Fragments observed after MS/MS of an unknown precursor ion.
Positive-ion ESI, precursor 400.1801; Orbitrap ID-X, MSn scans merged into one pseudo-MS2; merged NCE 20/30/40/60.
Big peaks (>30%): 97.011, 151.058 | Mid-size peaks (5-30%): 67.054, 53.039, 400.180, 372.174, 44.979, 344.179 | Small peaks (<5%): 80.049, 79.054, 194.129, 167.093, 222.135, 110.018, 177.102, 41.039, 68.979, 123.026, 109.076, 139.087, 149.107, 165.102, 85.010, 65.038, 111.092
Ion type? [M+H]+
Candidate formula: C20H25N5O2S
Connectivity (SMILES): O=C1CCCN1Cc1cn(C2CN(C(=O)C3(c4cccs4)CCCC3)C2)nn1
